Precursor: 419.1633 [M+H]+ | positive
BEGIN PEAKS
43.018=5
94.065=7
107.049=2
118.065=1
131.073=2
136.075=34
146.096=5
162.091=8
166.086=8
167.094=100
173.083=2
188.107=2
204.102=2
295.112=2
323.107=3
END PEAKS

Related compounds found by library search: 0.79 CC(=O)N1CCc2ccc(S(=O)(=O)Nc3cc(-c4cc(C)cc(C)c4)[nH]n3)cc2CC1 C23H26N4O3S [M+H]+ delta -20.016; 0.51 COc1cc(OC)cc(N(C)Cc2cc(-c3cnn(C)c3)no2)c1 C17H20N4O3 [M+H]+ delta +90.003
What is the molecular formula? C21H26N2O5S
Q: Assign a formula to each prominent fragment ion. 167.094 C9H13NO2+, 166.086 C9H12NO2+, 162.091 C10H12NO+, 136.075 C8H10NO+, 94.065 C6H8N+
In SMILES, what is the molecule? CC(=O)N1CCc2ccc(S(=O)(=O)N3CCOCC3c3ccc(C)o3)cc2CC1
Which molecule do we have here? 1-(7-{[3-(5-methylfuran-2-yl)morpholin-4-yl]sulfonyl}-2,3,4,5-tetrahydro-1H-3-benzazepin-3-yl)ethan-1-one
Instrument: Orbitrap ID-X
Which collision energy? NCE 15/20/60 merged
